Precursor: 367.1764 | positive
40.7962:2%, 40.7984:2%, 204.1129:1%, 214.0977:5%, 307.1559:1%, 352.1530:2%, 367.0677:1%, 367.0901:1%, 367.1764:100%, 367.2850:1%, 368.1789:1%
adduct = [M+H]+
formula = C20H22N4O3
fragments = 214.0977 C12H12N3O+
smiles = COc1ccc(OC)c(NC(=O)c2c3c(nc4c2c(C)nn4C)CCC3)c1
name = N-(2,5-dimethoxyphenyl)-1,3-dimethyl-1,5,6,7-tetrahydrocyclopenta[b]pyrazolo[4,3-e]pyridine-4-carboxamide
instrument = Orbitrap ID-X
collision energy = 20% (normalized)
